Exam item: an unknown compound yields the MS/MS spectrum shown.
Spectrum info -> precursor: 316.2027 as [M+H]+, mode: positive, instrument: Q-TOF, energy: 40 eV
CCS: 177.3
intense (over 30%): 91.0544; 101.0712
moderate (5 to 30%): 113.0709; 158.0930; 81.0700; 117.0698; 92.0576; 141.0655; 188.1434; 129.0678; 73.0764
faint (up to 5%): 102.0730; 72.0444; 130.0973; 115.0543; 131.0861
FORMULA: C18H25N3O2
SMILES: O=C1CN(C(=O)CNC2CCCC2Cc2ccccc2)CCN1
